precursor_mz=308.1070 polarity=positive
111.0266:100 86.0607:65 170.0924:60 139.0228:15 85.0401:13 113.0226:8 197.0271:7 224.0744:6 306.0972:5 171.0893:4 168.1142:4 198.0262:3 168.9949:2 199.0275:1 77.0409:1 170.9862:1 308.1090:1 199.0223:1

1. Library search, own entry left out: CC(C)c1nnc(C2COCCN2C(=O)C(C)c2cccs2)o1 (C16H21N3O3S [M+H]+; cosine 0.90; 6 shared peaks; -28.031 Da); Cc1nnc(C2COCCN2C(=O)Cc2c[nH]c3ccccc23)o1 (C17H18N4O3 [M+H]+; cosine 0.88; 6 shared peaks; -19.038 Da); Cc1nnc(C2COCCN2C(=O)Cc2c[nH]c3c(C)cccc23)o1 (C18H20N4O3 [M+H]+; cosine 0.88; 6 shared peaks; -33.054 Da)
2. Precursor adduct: [M+H]+
3. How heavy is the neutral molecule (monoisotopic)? 307.0991
4. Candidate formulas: C14H17N3O3S (+2.2 ppm), C9H12F3N7O2 (-2.4 ppm), C9H17F4N3O2S (+6.4 ppm), C16H18ClNO3 (+7.2 ppm), C11H19Cl2N5O (+10.0 ppm); 45 CHNOPSFCl formulas within 10 ppm
5. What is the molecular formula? C14H17N3O3S
6. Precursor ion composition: C14H18N3O3S+
7. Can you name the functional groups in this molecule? amide, morpholine, thiophene
8. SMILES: Cc1nnc(C2COCCN2C(=O)C(C)c2cccs2)o1
9. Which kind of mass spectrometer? Bruker timsTOF Pro 2
10. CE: 20 eV
11. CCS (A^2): 167.1
